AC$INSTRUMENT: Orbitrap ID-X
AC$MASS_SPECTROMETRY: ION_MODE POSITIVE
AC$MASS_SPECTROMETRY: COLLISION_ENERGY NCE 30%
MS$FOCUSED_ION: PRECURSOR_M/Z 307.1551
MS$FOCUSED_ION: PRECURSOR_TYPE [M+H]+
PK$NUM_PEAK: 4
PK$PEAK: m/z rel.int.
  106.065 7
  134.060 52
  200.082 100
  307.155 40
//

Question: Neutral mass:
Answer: 306.1481
Question: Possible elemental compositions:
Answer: C18H18N4O (-0.8 ppm), C11H15FN10 (+4.3 ppm), C15H24F2O2S (+4.3 ppm); 14 CHNOPSFCl formulas within 5 ppm
Question: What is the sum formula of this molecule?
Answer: C18H18N4O
Question: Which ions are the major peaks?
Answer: 200.082 C11H10N3O+; 134.060 C8H8NO+; 106.065 C7H8N+
Question: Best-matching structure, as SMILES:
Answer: CCc1c(C(=O)N(C)c2ccccc2)cnn1-c1ccccn1
